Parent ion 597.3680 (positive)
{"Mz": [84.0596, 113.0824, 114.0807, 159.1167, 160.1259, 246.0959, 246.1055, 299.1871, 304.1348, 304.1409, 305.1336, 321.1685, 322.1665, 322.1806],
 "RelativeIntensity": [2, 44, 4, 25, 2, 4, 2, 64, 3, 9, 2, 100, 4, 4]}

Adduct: [2M+H]+
Neutral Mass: 298.1794
Formula: C17H22N4O
Fragments: 299.1871 C17H23N4O+, 159.1167 C12H15+, 113.0824 C4H9N4+
Smiles: Cc1cccc(C2(C(=O)NCc3nncn3C)CCCC2)c1
Instrument: Bruker timsTOF Pro 2
Collision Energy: 40 eV
Ccs: 240.8
